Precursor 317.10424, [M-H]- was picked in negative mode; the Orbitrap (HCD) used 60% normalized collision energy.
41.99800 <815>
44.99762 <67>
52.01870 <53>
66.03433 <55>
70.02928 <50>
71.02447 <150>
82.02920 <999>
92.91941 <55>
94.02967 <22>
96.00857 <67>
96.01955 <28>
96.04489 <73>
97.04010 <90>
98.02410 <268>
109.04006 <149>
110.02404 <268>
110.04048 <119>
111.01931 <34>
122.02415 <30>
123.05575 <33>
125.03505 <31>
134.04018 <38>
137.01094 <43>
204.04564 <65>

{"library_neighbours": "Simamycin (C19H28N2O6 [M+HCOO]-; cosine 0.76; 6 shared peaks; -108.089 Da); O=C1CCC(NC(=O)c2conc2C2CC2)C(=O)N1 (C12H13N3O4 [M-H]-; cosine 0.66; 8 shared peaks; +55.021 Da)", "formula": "C15H15FN4O3", "precursor_ion": "C15H14FN4O3-", "diagnostic_ions": "41.99800 = cyanate", "rdbe": "10", "smiles": "Cc1noc(CNC(=O)C2CC(=O)N(c3ccc(F)cc3)C2)n1"}
